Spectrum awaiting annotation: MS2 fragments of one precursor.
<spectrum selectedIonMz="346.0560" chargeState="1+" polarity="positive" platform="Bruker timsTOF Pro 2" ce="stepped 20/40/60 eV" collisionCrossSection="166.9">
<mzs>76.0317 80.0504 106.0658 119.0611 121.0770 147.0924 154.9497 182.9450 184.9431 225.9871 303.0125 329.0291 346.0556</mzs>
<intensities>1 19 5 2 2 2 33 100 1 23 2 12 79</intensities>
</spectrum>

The [M+H]+ assignment implies a neutral mass of 346.0560 - 1.0073 = 345.0487 Da.
Elemental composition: C16H16BrN3O, +3.0 ppm, RDBE 10.
The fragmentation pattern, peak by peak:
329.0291 C16H14BrN2O+, loss of ammonia (H3N)
225.9871 C9H9BrNO+, loss of C7H8N2
182.9450 C7H4BrO+, loss of C9H13N3
154.9497 C6H4Br+, loss of C10H13N3O
106.0658 C7H8N+, loss of C9H9BrN2O
80.0504 C5H6N+, loss of C11H11BrN2O
Annotation: O=C(c1ccccc1Br)N1CCNC(c2cccnc2)C1, C16H16BrN3O
